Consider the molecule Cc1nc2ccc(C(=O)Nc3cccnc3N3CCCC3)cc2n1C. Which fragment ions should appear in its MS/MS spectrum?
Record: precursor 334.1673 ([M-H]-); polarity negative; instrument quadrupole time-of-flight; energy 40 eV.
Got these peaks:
strong (>30%): 334.1687 [C19H20N5O-]
medium (5-30%): 130.0531 [C8H6N2-] 145.0780 [C9H9N2-] 248.0711 [C14H8N4O-] 249.0768 [C14H9N4O-] 262.1101 [C15H12N5-] 263.0940 [C15H11N4O-] 301.1329 [C18H15N5-]
Ion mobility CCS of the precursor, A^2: 189.4
